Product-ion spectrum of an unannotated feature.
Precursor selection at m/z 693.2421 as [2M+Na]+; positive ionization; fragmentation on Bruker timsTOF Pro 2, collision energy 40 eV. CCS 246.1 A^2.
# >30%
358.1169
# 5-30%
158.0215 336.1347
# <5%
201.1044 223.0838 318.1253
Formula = C19H17N3O3
Smiles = Cc1ccc(C(=O)Nc2cccn(Cc3ccccc3)c2=O)c(=O)[nH]1
